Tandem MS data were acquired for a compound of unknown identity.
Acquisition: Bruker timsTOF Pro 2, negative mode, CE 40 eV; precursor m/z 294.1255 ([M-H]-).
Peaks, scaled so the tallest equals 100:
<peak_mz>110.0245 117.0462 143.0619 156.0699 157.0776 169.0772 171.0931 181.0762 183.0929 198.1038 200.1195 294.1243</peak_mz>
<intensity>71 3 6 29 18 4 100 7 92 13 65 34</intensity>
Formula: C17H17N3O2
Smiles: O=C(c1ccoc1)N1CCC(c2nc3ccccc3[nH]2)CC1
